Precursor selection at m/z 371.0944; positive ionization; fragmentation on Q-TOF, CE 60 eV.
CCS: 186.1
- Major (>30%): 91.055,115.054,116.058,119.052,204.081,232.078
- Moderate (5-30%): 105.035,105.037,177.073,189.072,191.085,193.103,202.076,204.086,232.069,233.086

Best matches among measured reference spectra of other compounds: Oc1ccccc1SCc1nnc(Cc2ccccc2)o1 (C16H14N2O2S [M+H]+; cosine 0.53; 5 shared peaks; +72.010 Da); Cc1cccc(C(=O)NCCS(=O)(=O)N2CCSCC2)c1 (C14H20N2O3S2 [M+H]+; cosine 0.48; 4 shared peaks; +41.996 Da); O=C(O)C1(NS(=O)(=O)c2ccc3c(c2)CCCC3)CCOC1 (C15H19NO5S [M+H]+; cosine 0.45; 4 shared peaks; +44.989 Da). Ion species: [M+Na]+. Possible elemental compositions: C15H19ClF2N2O3 (-0.1 ppm), C19H16N4OS (+2.0 ppm), C16H12N8O2 (-9.0 ppm); 99 CHNOPSFCl formulas within 10 ppm. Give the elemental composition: C19H16N4OS. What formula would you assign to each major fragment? 115.054 C9H7+; 105.035 C7H5O+; 91.055 C7H7+. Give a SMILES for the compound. C#Cc1cccc(N(C)C(=O)c2ccccc2CSc2nnc[nH]2)c1. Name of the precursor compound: N-(3-ethynylphenyl)-N-methyl-2-[(4H-1,2,4-triazol-3-ylsulfanyl)methyl]benzamide.
